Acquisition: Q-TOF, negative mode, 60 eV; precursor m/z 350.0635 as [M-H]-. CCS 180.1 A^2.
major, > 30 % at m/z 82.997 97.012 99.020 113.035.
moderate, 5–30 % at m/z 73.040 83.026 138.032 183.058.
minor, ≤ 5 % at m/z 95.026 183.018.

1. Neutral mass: 351.0711
2. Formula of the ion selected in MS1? C15H16N3O3S2-
3. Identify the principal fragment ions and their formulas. 138.032 C5H4N3O2-; 113.035 C4H5N2O2-; 99.020 C3H3N2O2-; 97.012 C5H5S-; 95.026 C4H3N2O-; 83.026 C3H3N2O-; 82.997 C4H3S-; 73.040 C2H5N2O-
4. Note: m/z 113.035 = C4H5N2O2-
5. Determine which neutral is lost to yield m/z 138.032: C10H12OS2
6. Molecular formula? C15H17N3O3S2
7. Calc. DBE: 9
8. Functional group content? amide, thiophene
9. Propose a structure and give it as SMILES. O=C(CNC(=O)CNC(=O)c1cccs1)NCCc1cccs1
10. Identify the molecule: N-[2-(thiophen-2-yl)ethyl]-2-{2-[(thiophen-2-yl)formamido]acetamido}acetamide
